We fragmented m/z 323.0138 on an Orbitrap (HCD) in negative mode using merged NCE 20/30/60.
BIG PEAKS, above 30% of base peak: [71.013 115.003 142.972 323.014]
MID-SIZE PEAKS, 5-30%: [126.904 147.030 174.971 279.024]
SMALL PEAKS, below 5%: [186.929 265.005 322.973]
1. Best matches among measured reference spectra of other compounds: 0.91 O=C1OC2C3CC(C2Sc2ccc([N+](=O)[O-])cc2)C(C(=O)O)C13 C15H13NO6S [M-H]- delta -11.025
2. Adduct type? [M-H]-
3. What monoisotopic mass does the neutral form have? 324.0223
4. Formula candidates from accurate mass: C10H14Cl2N4O2S (-1.2 ppm), C6H12ClF3N6S2 (+1.6 ppm), C15H13ClO4S (-3.8 ppm), C12H7F2N4O3P (-4.0 ppm), C12H12F3O3PS (+4.3 ppm); 52 CHNOPSFCl formulas within 5 ppm
5. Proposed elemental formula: C15H13ClO4S
6. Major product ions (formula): 279.024 C14H12ClO2S-; 142.972 C6H4ClS-; 71.013 C3H3O2-
7. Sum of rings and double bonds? 9
8. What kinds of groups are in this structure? carboxylic acid, lactone, thioether, benzene ring, aryl chloride
9. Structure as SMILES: O=C1OC2C3CC(C2Sc2ccc(Cl)cc2)C(C(=O)O)C13
